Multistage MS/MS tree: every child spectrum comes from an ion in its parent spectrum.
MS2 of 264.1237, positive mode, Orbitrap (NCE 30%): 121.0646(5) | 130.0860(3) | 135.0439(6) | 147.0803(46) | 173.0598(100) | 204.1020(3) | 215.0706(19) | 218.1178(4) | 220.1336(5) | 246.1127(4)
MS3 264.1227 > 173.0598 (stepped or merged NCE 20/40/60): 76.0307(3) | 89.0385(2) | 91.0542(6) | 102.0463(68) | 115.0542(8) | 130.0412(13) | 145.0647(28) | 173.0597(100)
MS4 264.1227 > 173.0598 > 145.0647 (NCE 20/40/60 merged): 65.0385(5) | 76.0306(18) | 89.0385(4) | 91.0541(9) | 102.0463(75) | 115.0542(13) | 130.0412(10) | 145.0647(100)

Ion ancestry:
C14H18NO4+ -(C3H9NO2)-> C11H9O2+ -(CO)-> C10H9O+
1. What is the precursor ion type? [M+H]+
2. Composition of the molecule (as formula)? C14H17NO4
3. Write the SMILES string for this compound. COc1ccc(C2C(C(=O)O)CCC(=O)N2C)cc1
4. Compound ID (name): 2-(4-methoxyphenyl)-1-methyl-6-oxopiperidine-3-carboxylic acid
